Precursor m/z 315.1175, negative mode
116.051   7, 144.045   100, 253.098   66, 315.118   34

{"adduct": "[M-H]-", "formula": "C17H20N2O2S", "fragments": "253.098 C15H13N2O2-, 144.045 C9H6NO-, 116.051 C8H6N-", "smiles": "c1(=O)[nH]c(C(=O)NC2CCCC2SCC)cc2ccccc12", "name": "N-[2-(ethylsulfanyl)cyclopentyl]-1-oxo-1,2-dihydroisoquinoline-3-carboxamide", "instrument": "Bruker timsTOF Pro 2", "collision_energy": "20/40/60 eV combined", "ccs": "178.7"}
